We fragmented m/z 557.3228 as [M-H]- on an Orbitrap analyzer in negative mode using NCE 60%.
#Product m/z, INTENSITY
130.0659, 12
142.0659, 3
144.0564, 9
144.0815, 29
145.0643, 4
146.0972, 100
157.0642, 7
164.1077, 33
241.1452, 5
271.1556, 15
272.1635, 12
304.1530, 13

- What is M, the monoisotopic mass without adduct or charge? 558.3318
- Based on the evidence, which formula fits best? C32H42N6O3
- Assign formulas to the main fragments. 271.1556 C15H19N4O-, 241.1452 C14H17N4-, 164.1077 C10H14NO-, 146.0972 C10H12N-, 144.0815 C10H10N-, 142.0659 C10H8N-, 130.0659 C9H8N-
- Functional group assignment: alcohol; tertiary amine; aniline nitrogen; benzene ring; pyridine; morpholine; imidazole
- What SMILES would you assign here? C(CCN1CCOCC1)Nc1nc2ccc(CNc3cc(C)ccc3CCCO)cc2n1Cc1nc(C)ccc1O
